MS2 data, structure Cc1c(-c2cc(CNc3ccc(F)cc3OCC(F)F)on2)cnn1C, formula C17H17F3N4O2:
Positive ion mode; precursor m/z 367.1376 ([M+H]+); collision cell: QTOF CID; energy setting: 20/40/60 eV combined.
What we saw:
m/z        Abundance  Annotation
122.0723   22
126.0355   26         C6H5FNO+
138.0353   38         C7H5FNO+
164.0824   29
177.0897   28
191.0559   23
204.0639   51         C9H9F3NO+
367.1389   100        C17H18F3N4O2+
CCS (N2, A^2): 188.9
